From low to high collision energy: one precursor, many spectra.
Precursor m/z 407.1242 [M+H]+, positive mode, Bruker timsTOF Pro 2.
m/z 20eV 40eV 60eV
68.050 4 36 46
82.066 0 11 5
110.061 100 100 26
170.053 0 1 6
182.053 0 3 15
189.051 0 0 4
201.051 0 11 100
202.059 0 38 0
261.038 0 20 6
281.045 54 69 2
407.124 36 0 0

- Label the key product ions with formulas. 281.045 C14H11F2O2S+; 261.038 C14H10FO2S+; 202.059 C13H8F2+; 201.051 C13H7F2+; 182.053 C13H7F+; 82.066 C5H8N+; 68.050 C4H6N+
- Formula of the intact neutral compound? C20H20F2N2O3S
- Best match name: [(2,5-difluorophenyl)(3-methanesulfonylphenyl)methyl][(3,5-dimethyl-1,2-oxazol-4-yl)methyl]amine
- Translate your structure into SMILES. Cc1noc(C)c1CNC(c1cccc(S(C)(=O)=O)c1)c1cc(F)ccc1F
